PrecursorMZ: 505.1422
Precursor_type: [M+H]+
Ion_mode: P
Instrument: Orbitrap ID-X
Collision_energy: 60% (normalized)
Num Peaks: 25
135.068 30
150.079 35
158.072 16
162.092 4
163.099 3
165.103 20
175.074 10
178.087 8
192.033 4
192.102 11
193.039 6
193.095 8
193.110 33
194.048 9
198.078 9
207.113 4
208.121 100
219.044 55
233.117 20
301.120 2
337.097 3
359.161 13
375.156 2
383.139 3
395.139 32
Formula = C22H25ClN6O4S
Smiles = COc1cc(N2CCOCC2)ccc1Nc1ncc(Cl)c(Nc2ccccc2NS(C)(=O)=O)n1
